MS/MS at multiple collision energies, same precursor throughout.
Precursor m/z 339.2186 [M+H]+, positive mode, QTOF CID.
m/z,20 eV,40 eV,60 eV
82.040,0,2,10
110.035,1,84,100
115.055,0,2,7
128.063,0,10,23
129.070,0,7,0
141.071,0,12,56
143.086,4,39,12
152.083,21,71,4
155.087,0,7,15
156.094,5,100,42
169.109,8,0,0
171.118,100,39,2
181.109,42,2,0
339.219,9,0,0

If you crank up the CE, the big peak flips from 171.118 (C13H15+) to 110.035 (C4H4N3O+).
{"formula": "C20H26N4O", "smiles": "Cc1cc(C)cc(C2=CCN(C(=O)Nc3ccn(C(C)C)n3)CC2)c1"}
